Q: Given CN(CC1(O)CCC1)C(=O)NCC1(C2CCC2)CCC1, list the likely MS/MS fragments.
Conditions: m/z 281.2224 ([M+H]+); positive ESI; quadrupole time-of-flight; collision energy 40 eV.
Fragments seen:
67.055	4
70.066	18
79.055	5
81.071	12
82.068	2
83.073	3
96.081	2
98.097	100
116.107	7
141.103	3
CCS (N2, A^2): 172.3
